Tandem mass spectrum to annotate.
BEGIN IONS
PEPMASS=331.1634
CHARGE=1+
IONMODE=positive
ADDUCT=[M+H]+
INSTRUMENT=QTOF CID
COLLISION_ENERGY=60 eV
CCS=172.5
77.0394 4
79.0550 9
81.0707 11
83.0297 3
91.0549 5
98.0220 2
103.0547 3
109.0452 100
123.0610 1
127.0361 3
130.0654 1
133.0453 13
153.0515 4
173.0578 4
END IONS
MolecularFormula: C16H21F3N2O2
Putative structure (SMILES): O=C(NC1CCC(O)CC1)NC(Cc1ccccc1)C(F)(F)F
